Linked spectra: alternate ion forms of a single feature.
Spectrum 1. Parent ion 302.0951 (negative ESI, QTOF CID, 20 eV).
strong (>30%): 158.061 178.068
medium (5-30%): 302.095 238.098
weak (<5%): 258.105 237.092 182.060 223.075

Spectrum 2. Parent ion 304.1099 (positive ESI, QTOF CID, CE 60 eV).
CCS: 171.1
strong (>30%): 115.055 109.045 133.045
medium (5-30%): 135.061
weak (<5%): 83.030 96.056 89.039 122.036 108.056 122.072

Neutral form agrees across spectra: 303.1024 from 302.0951 as [M-H]-; 303.1026 from 304.1099 as [M+H]+.
Formula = C15H14FN3O3
Fragments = from the [M-H]- precursor, 258.105 C14H13FN3O-, 238.098 C14H12N3O-, 178.068 C10H9FNO-, 158.061 C10H8NO-
Smiles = C1CC1(C(=O)Nc1ccn(CC(=O)O)n1)c1ccccc1F
